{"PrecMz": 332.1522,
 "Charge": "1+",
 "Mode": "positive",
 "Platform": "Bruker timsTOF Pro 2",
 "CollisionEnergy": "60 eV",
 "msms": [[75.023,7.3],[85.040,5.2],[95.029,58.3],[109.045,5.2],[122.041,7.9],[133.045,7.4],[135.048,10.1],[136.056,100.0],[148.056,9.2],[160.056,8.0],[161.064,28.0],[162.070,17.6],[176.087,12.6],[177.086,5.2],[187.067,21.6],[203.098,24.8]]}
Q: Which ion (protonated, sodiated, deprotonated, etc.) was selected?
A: [M+H]+
Q: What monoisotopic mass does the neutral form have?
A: 331.1445
Q: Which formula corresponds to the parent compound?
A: C16H18FN5O2
Q: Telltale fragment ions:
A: 109.045 = fluorobenzyl
Q: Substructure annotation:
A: amide; urea; benzene ring; pyrazole; aryl fluoride
Q: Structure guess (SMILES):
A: Cc1c(C(C)NC(=O)C2CNC(=O)N2)cnn1-c1ccc(F)cc1
